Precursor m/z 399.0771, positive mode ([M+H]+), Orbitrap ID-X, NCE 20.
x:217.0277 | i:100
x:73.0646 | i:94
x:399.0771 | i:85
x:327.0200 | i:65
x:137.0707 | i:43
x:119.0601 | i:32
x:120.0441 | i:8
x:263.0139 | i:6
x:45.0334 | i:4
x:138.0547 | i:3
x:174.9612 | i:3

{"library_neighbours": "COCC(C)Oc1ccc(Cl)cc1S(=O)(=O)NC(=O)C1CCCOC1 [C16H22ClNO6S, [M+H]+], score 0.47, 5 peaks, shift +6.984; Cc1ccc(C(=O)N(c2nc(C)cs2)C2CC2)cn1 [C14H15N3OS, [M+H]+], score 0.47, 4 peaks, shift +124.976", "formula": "C17H19ClN2O5S", "smiles": "COCC(C)Oc1ccc(Cl)cc1S(=O)(=O)NC(=O)c1ccnc(C)c1"}
